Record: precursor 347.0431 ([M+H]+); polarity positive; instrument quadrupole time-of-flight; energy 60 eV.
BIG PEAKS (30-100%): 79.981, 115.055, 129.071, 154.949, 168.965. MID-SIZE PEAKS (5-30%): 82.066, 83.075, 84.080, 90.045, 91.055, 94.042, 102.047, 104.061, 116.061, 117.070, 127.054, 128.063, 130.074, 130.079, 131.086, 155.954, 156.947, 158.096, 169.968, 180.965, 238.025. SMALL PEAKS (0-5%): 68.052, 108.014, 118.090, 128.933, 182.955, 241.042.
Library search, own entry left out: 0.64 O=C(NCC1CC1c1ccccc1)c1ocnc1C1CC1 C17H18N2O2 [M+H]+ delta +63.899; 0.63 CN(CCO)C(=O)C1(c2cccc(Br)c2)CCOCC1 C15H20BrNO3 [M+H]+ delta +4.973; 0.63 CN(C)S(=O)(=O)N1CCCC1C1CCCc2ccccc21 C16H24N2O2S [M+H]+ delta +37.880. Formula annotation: C13H19BrN2O2S. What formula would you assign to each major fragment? 154.949 C6H4Br+; 129.071 C10H9+; 79.981 H2NO2S+. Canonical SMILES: CCNS(=O)(=O)N1CCC(c2ccc(Br)cc2)CC1.
